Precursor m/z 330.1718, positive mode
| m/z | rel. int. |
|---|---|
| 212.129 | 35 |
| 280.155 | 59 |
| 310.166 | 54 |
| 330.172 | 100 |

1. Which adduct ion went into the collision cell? [M+H]+
2. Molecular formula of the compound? C16H24FNO5
3. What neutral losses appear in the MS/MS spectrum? FH (hydrogen fluoride) to 310.166
4. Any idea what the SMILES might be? O=C(O)C1CCC(C2CCN(C(=O)C3(F)CCOCC3)CC2)O1
5. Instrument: Bruker timsTOF Pro 2
6. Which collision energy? 20 eV
7. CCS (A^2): 170.6
